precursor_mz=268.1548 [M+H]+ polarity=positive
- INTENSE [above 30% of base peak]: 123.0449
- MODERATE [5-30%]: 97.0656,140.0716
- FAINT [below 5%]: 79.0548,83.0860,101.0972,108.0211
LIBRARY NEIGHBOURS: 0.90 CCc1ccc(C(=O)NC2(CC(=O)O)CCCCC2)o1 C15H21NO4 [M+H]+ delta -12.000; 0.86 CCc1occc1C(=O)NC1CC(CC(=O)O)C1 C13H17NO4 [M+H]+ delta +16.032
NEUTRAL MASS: 267.1471
CANDIDATE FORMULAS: C7H21N7O2S (-0.8 ppm), C14H21NO4 (+1.7 ppm), C9H22ClN5O2 (+4.9 ppm), C12H26FNS2 (-5.8 ppm), C15H22FNS (+6.8 ppm); 11 CHNOPSFCl formulas within 10 ppm
FORMULA: C14H21NO4
FRAGMENTS: 140.0716 C7H10NO2+, 123.0449 C7H7O2+, 97.0656 C6H9O+, 83.0860 C6H11+
RDBE: 5
SMILES: CCc1ccc(C(=O)NC(C)(C)C(C)(C)C(=O)O)o1
INSTRUMENT: Bruker timsTOF Pro 2
COLLISION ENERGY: 40 eV
CCS: 161.0
